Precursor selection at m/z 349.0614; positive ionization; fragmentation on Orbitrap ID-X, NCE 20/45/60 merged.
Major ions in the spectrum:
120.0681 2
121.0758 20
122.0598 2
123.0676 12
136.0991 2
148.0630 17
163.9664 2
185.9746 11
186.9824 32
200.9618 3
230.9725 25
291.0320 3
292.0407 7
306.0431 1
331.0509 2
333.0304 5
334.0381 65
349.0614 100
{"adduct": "[M+H]+", "formula": "C16H14Cl2N4O", "smiles": "CN(C)c1ccc(NC(=O)c2cn3cc(Cl)cc(Cl)c3n2)cc1"}
